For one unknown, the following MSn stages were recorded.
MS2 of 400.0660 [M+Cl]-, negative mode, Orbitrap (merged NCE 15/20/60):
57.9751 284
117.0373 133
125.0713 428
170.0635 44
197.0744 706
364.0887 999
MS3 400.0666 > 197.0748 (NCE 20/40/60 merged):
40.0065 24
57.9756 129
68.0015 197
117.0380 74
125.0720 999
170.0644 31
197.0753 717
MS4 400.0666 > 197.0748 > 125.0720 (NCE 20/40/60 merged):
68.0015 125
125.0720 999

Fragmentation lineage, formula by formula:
C17H20Cl2N3O2S- -(C8H7Cl2NO)-> C9H13N2OS-
- Formula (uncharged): C17H20ClN3O2S
- What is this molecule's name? N-(4-{[(3-chloro-4-methylphenyl)carbamoyl]methyl}-1,3-thiazol-2-yl)-2,2-dimethylpropanamide
- Molecular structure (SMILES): Cc1ccc(NC(=O)Cc2csc(NC(=O)C(C)(C)C)n2)cc1Cl
